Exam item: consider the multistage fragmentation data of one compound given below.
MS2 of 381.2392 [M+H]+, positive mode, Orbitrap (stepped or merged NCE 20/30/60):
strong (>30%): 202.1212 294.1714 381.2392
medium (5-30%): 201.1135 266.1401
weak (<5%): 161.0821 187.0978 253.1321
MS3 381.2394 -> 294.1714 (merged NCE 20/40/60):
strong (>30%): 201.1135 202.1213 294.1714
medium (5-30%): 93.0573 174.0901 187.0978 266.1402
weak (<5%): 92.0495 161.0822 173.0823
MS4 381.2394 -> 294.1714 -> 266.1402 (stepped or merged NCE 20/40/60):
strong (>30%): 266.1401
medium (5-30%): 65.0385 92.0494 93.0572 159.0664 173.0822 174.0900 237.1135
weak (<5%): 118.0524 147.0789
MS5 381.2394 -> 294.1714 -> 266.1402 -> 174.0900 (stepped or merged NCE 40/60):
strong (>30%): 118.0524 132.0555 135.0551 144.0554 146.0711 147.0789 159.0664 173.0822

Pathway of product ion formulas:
C21H29N6O+ -(C4H9NO)-> C17H20N5+ -(C2H4)-> C15H16N5+ -(C6H6N)-> C9H10N4+
1. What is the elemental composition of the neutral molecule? C21H28N6O
2. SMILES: Cc1c(C)n(Cc2ccncc2)c2ncnc(NCCCN3CCOCC3)c12
3. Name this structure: 5,6-dimethyl-N-[3-(morpholin-4-yl)propyl]-7-(pyridin-4-ylmethyl)-7H-pyrrolo[2,3-d]pyrimidin-4-amine
